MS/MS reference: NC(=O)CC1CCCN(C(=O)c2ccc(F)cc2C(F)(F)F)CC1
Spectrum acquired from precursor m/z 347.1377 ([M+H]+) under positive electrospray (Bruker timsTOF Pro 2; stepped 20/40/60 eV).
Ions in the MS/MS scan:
[163.0175 = 30 / 191.0124 = 100 / 330.1117 = 16 = C16H16F4NO2+ / 347.1382 = 22 = C16H19F4N2O2+]
